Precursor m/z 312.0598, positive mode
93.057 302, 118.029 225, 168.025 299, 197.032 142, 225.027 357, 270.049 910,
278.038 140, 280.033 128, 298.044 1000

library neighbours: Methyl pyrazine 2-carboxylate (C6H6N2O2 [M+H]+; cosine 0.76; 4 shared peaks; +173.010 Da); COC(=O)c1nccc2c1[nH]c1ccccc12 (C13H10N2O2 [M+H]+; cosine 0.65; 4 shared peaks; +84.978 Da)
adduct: [M+H]+
formula: C13H8F3N3O3
fragments: 298.044 C12H7F3N3O3+; 278.038 C12H6F2N3O3+; 270.049 C11H7F3N3O2+
groups: ester; methoxy; furan; pyrazole; pyrimidine; trifluoromethyl
smiles: C(F)(F)(F)c1cc(-c2ccco2)nc2c(C(=O)OC)cnn12
instrument: Orbitrap ID-X
collision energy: NCE 60
